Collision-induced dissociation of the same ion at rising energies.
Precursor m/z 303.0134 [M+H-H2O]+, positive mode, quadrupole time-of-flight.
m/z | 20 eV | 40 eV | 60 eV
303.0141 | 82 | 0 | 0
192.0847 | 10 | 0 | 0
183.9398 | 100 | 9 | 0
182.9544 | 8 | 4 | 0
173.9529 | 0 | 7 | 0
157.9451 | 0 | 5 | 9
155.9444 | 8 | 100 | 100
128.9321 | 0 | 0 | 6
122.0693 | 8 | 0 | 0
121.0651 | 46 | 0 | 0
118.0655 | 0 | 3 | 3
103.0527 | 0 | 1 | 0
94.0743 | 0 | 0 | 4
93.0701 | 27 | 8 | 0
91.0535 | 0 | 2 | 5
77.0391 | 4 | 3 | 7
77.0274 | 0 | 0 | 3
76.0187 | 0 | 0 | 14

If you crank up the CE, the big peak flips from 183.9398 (C6H3BrNO+) to 155.9444 (C5H3BrN+).
Formula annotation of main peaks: 183.9398 C6H3BrNO+; 155.9444 C5H3BrN+; 121.0651 C8H9O+; 93.0701 C7H9+; 76.0187 C5H2N+. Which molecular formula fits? C14H13BrN2O2. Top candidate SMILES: O=C(NCc1ccccc1CO)c1ncccc1Br.
